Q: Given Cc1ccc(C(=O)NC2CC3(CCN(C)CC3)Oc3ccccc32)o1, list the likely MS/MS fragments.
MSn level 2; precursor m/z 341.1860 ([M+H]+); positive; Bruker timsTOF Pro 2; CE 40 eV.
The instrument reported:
	70.066 6
	96.082 6
	107.050 15
	108.081 9
	109.029 67
	109.089 16
	110.097 12
	112.113 9
	126.055 16
	145.066 37
	173.097 27
	216.139 100
Ion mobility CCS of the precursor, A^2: 181.4
